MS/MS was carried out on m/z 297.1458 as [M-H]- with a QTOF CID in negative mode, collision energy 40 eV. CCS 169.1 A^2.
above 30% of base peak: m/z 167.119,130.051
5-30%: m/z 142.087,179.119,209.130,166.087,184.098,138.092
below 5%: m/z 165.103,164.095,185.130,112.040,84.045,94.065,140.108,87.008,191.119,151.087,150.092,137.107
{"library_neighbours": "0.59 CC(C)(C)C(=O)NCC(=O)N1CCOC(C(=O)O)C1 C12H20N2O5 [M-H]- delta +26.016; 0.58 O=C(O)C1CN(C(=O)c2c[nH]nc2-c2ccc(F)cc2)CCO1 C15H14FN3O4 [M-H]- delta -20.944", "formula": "C14H22N2O5", "precursor_ion": "C14H21N2O5-", "rdbe": "5", "smiles": "CC(=O)NC(C(=O)N1CCOC(C(=O)O)C1)C1CCCC1"}
